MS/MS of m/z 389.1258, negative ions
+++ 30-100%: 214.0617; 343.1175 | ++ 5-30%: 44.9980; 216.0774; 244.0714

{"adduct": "[M+HCOO]-", "formula": "C20H16N4O2", "smiles": "O=C1NCc2nc3ccccc3c(=O)n2C1Cc1c[nH]c2ccccc12", "name": "Glyantrypine", "reported_from": "Aspergillus clavatus", "instrument": "Orbitrap ID-X", "collision_energy": "NCE 15%"}
